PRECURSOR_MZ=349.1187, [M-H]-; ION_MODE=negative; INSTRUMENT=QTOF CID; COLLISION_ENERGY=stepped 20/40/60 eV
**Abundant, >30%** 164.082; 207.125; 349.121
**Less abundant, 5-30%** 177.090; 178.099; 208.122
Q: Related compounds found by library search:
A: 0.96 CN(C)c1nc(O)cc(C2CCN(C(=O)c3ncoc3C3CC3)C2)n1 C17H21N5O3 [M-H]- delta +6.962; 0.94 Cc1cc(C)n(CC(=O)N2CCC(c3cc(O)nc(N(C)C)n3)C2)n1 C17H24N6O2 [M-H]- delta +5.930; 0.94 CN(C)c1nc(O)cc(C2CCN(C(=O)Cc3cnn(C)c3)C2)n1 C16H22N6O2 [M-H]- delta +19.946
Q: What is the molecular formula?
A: C15H19ClN6O2
Q: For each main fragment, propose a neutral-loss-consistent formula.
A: 207.125 C10H15N4O-, 178.099 C9H12N3O-, 164.082 C8H10N3O-
Q: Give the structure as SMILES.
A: CN(C)c1nc(O)cc(C2CCN(C(=O)Cn3cc(Cl)cn3)C2)n1
Q: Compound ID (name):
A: 2-(4-chloro-1H-pyrazol-1-yl)-1-{3-[2-(dimethylamino)-6-hydroxypyrimidin-4-yl]pyrrolidin-1-yl}ethan-1-one
